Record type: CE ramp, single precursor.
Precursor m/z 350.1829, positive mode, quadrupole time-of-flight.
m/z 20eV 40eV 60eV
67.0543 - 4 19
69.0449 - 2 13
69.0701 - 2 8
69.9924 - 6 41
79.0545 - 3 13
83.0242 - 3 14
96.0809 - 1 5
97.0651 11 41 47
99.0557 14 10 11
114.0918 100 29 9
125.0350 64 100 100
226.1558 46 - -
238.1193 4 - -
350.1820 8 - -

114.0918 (C6H12NO+) is most intense at low collision energy but is overtaken by 125.0350 (C5H5N2O2+) at high collision energy.
adduct: [M+H]+
fragments: 226.1558 C11H20N3O2+, 125.0350 C5H5N2O2+, 114.0918 C6H12NO+, 99.0557 C4H7N2O+, 97.0651 C6H9O+, 83.0242 C3H3N2O+, 79.0545 C6H7+, 69.0449 C3H5N2+
formula: C16H23N5O4
smiles: Cc1cc(NC(=O)NC(c2nc(C(C)C)no2)C2CCOCC2)no1
